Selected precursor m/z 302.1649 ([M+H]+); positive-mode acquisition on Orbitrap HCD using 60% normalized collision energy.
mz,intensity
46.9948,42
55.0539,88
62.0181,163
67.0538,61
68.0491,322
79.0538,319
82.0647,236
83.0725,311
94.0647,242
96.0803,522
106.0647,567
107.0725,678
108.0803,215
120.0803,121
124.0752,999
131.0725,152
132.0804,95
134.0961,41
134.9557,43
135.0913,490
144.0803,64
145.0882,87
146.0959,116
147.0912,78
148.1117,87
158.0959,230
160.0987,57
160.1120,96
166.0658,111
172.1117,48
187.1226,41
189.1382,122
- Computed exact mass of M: 301.1590
- Chemical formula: C17H20FN3O
- What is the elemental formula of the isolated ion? C17H21FN3O+
- Which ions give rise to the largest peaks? 135.0913 C8H11N2+; 107.0725 C7H9N+; 106.0647 C7H8N+; 96.0803 C6H10N+; 94.0647 C6H8N+; 83.0725 C5H9N+; 79.0538 C6H7+; 68.0491 C4H6N+
- Enter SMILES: Cc1cccc(CN2CCC(COc3ccc(F)cn3)C2)n1
- Compound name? 2-[(3-{[(5-fluoropyridin-2-yl)oxy]methyl}pyrrolidin-1-yl)methyl]-6-methylpyridine
